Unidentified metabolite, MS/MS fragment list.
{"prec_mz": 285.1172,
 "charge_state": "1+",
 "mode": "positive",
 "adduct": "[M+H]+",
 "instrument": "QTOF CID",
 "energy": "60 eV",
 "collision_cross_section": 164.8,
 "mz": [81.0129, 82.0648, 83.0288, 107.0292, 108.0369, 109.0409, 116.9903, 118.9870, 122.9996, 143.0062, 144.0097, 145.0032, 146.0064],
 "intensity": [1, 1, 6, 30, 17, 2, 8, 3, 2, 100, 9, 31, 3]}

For [M+H]+ the neutral molecule weighs 285.1172 - 1.0073 = 284.1099.
Searched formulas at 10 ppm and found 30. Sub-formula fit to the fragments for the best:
C9H15F3N4O3 +1.1 ppm, 65%
C14H18ClFN2O +2.7 ppm, 79%
C13H18FN2O2P +3.3 ppm, 79%
C12H14F2N4O2 +5.1 ppm, 75%
Product-ion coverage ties C14H18ClFN2O with C13H18FN2O2P; formula assigned as C14H18ClFN2O (+2.7 ppm, RDBE 6).
Explaining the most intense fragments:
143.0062 C7H5ClF+, loss of C7H14N2O
108.0369 C7H5F+, loss of C7H14ClN2O
107.0292 C7H4F+, loss of C7H15ClN2O
Proposed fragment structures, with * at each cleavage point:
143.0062 *Cc1ccc(Cl)cc1F
108.0369 *Cc1ccc(*)cc1F
107.0292 *Cc1ccc(*)cc1F
Match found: C14H18ClFN2O / CNC(=O)C1CCCC1NCc1ccc(Cl)cc1F
